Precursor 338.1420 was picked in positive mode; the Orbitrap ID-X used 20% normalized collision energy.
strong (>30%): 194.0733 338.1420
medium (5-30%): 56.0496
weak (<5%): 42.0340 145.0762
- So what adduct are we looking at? [M+H]+
- What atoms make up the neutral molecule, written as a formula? C20H20ClN3
- Any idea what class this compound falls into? Benzene and substituted derivatives / Diphenylmethanes
- Give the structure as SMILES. Clc1ccc(C2(c3ccc(-c4cn[nH]c4)cc3)CCNCC2)cc1
